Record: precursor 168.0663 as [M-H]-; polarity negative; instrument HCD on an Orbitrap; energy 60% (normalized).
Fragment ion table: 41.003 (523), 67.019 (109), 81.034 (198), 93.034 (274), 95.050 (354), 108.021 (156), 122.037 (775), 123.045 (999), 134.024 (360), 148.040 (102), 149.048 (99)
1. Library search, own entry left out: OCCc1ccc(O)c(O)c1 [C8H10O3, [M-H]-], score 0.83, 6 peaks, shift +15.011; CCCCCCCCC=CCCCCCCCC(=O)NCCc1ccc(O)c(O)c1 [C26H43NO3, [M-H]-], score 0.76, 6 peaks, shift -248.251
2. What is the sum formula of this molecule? C8H11NO3
3. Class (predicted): Phenols / Benzenediols
4. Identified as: norepinephrine
5. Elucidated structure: NCC(O)c1ccc(O)c(O)c1
6. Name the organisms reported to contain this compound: Vicia faba, Portulaca oleracea and 2 more
